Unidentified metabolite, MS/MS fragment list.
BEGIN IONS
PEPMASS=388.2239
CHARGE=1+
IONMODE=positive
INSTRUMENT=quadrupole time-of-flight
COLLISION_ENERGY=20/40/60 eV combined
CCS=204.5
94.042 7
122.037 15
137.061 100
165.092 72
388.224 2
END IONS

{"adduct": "[M+H]+", "formula": "C21H29N3O4", "smiles": "c1(C2CC2)noc(C2(OC)CCN(Cc3ccc(OCC)c(OC)c3)CC2)n1"}
